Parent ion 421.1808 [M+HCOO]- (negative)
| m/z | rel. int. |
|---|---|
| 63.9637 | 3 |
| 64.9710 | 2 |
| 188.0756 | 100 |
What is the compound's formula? C20H28N2O3S
What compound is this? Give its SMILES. O=C(NC1CCc2ccccc2CC1)N1CCC2(CCC2)S(=O)(=O)CC1
Instrument: Bruker timsTOF Pro 2
CE: 40 eV
CCS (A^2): 201.2
